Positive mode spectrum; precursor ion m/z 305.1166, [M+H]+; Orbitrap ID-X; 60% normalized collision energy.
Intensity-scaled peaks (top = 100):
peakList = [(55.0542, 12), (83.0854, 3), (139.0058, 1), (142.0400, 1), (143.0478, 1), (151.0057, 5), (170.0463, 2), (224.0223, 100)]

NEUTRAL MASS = 304.1091
FORMULA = C15H17ClN4O
SMILES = O=C(NC1CCCCC1)c1ncn(-c2ccc(Cl)cc2)n1
